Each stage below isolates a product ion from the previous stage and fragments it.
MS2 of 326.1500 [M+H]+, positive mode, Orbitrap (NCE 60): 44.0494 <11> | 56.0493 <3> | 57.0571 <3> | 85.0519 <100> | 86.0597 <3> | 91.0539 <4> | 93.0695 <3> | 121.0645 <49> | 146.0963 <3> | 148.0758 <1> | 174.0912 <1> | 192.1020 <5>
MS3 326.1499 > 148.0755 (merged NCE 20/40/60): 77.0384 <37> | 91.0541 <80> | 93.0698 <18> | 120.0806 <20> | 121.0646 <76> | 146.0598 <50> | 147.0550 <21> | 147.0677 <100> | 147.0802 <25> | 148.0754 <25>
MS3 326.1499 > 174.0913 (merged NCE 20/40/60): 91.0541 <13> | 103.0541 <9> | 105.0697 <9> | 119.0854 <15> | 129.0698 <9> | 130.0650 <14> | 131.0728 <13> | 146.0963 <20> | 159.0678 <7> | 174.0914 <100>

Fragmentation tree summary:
C18H20N3O3+ -(C9H10N2O2)-> C9H10NO+
C18H20N3O3+ -(C7H8N2O2)-> C11H12NO+
Proposed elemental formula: C18H19N3O3. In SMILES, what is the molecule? Cc1ccccc1OCC(=O)NCCn1cc(-c2ccco2)cn1.
